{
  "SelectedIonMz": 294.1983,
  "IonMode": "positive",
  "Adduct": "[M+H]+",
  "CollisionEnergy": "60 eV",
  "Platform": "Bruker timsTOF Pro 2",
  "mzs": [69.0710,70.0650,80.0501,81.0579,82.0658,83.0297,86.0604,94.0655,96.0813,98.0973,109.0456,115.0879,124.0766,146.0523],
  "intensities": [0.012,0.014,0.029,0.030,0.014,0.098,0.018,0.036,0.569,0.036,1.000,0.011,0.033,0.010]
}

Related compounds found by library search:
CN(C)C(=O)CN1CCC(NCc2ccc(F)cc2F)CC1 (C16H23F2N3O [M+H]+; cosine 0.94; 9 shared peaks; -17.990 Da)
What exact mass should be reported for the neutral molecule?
293.1903
Which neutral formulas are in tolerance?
C16H24FN3O (+2.3 ppm), C16H27N3S (-5.3 ppm), C11H27N5O2S (+8.4 ppm); 10 CHNOPSFCl formulas within 10 ppm
Predicted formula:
C16H24FN3O
Elemental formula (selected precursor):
C16H25FN3O+
What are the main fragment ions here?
124.0766 C7H10NO+, 109.0456 C7H6F+, 98.0973 C6H12N+, 96.0813 C6H10N+, 94.0655 C6H8N+, 81.0579 C5H7N+
Canonical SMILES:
CN(C)C(=O)CN1CCC(NCc2ccccc2F)CC1
Identify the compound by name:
2-(4-{[(2-fluorophenyl)methyl]amino}piperidin-1-yl)-N,N-dimethylacetamide
